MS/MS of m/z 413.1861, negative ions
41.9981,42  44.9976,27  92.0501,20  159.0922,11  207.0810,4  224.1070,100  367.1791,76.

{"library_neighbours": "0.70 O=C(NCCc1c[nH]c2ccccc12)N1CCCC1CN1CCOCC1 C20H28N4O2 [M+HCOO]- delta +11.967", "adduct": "[M+HCOO]-", "candidate_formulas": "C16H30ClFN2O4 (+0.2 ppm), C11H29N8O2PS (+1.9 ppm), C25H24N2O (-2.6 ppm); 25 CHNOPSFCl formulas within 5 ppm", "formula": "C25H24N2O", "fragments": "367.1791 C25H23N2O-, 224.1070 C15H14NO-, 207.0810 C15H11O-, 159.0922 C10H11N2-, 41.9981 CNO-", "neutral_losses": "CH2O2 (formic acid from the adduct) to 367.1791", "class": "Benzene and substituted derivatives / Diphenylmethanes", "smiles": "O=C(CC(c1ccccc1)c1ccccc1)NCCc1c[nH]c2ccccc12", "instrument": "Orbitrap ID-X, MSn scans merged into one pseudo-MS2", "collision_energy": "merged NCE 15/20/40/60"}
